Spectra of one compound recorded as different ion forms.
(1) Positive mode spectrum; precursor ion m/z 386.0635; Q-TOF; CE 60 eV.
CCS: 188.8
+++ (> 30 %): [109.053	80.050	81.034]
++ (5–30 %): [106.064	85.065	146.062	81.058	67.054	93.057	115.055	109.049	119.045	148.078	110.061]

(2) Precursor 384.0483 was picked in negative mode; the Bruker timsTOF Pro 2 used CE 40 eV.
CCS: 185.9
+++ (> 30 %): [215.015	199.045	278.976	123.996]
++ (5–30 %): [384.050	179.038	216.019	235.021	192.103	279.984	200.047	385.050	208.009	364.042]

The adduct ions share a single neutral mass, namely 385.0562 from 386.0635 as [M+H]+, 385.0556 from 384.0483 as [M-H]-.
formula: C17H17ClFNO4S
fragments: from the [M-H]- precursor, 364.042 C17H15ClNO4S-, 279.984 C12H7ClNO3S-, 192.103 C11H14NO2-
smiles: O=S(=O)(Nc1cccc(OCC2CCCO2)c1)c1ccc(Cl)cc1F
